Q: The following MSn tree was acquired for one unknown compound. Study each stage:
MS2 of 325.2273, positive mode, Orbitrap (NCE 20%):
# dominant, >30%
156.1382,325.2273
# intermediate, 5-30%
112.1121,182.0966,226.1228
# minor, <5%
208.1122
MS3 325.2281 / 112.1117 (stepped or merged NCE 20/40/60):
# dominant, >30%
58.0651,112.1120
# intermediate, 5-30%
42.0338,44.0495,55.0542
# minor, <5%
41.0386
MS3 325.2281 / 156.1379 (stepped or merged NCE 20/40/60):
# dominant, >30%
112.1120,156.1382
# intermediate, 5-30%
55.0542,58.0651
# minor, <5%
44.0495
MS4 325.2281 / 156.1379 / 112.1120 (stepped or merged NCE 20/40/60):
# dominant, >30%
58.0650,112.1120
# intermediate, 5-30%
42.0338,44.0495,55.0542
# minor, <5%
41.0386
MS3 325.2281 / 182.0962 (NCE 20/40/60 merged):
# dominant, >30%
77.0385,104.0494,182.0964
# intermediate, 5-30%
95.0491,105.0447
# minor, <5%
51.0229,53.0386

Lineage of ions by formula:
C21H29N2O+, minus C14H15NO gives C7H14N+
C21H29N2O+, minus C12H11N gives C9H18NO+, minus C2H4O gives C7H14N+
C21H29N2O+, minus C8H17NO gives C13H12N+
Q: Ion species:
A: [M+H]+
Q: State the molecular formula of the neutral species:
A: C21H28N2O
Q: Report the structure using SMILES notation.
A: OC(CN1CCCCCC1)CN(c1ccccc1)c1ccccc1
